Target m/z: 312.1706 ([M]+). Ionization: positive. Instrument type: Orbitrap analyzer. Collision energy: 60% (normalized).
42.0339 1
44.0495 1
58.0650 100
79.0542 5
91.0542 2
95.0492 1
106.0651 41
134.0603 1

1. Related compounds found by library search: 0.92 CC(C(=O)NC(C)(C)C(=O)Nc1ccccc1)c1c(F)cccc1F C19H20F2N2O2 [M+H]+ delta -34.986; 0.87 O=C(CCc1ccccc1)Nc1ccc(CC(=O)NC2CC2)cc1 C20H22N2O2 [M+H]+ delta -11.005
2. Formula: C18H22N3O2+
3. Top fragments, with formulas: 106.0651 C7H8N+; 79.0542 C6H7+; 58.0650 C3H8N+
4. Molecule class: Amino acids, peptides, and analogues
5. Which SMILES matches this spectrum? c1ccccc1NC(=O)C[N+](C)(C)CC(=O)Nc1ccccc1
6. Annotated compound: Carcainium
